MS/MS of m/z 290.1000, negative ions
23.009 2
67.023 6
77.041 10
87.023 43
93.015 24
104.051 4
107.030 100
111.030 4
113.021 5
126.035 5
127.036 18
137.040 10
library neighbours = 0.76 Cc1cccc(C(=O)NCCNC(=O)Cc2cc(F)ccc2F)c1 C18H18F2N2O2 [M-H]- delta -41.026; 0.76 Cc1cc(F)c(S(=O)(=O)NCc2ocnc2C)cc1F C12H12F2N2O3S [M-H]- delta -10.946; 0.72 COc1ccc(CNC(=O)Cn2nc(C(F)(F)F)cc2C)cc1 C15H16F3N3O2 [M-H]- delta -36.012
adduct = [M-H]-
candidate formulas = C16H15F2NO2 (+0.7 ppm), C11H16ClF2N5 (+3.6 ppm), C9H20F3N3S2 (+7.6 ppm); 34 CHNOPSFCl formulas within 10 ppm
formula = C16H15F2NO2
precursor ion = C16H14F2NO2-
smiles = O=C(NCC(O)Cc1ccc(F)cc1F)c1ccccc1
instrument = Bruker timsTOF Pro 2
collision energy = 60 eV
ccs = 178.3
